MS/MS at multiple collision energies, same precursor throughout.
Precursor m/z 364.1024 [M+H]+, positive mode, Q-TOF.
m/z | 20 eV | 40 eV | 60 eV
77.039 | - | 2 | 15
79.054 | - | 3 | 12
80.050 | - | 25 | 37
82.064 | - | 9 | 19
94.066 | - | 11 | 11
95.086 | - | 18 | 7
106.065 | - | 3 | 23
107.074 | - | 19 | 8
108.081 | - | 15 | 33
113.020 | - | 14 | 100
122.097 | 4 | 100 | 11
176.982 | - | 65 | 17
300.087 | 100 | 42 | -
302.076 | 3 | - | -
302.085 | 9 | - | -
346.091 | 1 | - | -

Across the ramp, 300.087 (C14H16F2NO2S+) is the base peak at the low end and 113.020 (C6H3F2+) at the high end.
Fragments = 300.087 C14H16F2NO2S+, 113.020 C6H3F2+, 95.086 C7H11+, 82.064 C5H8N+, 79.054 C6H7+, 77.039 C6H5+
Formula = C15H19F2NO5S
Smiles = C(=O)(O)C(C)(C)C1(O)CCN(S(=O)(=O)c2cccc(F)c2F)CC1
